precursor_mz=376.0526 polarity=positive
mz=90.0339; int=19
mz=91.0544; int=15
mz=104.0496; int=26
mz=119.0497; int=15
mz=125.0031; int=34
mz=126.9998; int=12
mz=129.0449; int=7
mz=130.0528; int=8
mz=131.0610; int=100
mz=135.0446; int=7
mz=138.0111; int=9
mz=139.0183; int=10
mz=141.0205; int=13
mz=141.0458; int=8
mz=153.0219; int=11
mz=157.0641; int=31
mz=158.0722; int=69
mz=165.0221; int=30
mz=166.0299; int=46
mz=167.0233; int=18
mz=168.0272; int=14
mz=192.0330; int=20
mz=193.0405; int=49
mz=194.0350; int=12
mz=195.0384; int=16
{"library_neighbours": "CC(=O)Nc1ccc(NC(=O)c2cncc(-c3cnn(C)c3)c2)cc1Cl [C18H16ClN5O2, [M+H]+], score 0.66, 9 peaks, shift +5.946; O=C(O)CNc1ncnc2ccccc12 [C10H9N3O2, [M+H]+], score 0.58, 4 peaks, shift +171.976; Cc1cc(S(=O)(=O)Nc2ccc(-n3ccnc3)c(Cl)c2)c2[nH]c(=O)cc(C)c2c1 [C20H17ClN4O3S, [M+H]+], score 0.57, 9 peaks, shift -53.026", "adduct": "[M+H]+", "neutral_mass": "375.0444", "candidate_formulas": "C17H14ClN3O3S (+2.4 ppm), C9H18ClN5O5S2 (+4.1 ppm), C11H15ClN7O2PS (+5.1 ppm), C11H14Cl2F3N5O2 (-6.2 ppm); 162 CHNOPSFCl formulas within 10 ppm", "formula": "C17H14ClN3O3S", "diagnostic_ions": "91.0544 = benzyl/tropylium", "smiles": "O=S(=O)(Nc1ccc(Cl)cc1-n1cccn1)c1ccc2c(c1)CCO2", "instrument": "Bruker timsTOF Pro 2", "collision_energy": "60 eV", "ccs": "193.7"}
